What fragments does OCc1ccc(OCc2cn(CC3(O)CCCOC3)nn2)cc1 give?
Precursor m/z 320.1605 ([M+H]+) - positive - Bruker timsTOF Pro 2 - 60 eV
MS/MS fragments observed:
Moderate, 5-30%: 68.050, 79.055 [C6H7+], 95.050 [C6H7O+], 143.072
Intense, 30-100%: 77.039 [C6H5+], 83.049 [C5H7O+], 101.061 [C5H9O2+], 107.050 [C7H7O+]
Collision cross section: 177.9
